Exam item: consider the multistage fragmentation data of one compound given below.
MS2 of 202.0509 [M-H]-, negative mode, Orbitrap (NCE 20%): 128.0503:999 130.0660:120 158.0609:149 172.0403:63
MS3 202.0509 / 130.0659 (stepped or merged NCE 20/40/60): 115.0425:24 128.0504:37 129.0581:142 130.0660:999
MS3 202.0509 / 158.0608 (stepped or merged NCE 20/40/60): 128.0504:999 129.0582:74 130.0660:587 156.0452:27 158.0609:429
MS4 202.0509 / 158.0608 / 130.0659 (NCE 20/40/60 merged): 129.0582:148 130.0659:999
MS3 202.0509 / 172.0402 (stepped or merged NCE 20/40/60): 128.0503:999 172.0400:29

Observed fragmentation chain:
C11H8NO3-, minus C2O3 gives C9H8N-
C11H8NO3-, minus CO2 gives C10H8NO-, minus CO gives C9H8N-
C11H8NO3-, minus CH2O gives C10H6NO2-
{"formula": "C11H9NO3", "smiles": "COc1cnc2ccccc2c1C(=O)O"}
